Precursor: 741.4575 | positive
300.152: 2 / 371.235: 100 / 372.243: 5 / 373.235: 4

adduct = [2M+H]+
formula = C22H30N2O3
precursor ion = C44H61N4O6+
instrument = Bruker timsTOF Pro 2
collision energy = 20 eV
